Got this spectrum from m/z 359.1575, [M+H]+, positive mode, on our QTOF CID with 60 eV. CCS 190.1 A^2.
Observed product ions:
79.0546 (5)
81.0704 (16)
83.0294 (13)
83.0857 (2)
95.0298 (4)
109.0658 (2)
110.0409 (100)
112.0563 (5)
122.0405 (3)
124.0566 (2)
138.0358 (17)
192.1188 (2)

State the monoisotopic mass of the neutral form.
358.1493
Note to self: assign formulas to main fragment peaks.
122.0405 C7H5FN+, 81.0704 C6H9+, 79.0546 C6H7+
What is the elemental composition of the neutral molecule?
C20H20F2N2O2
Equivalents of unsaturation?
11
Identify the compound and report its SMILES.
O=C(Nc1ccc(F)cc1)C1CCC(C(=O)Nc2ccc(F)cc2)CC1
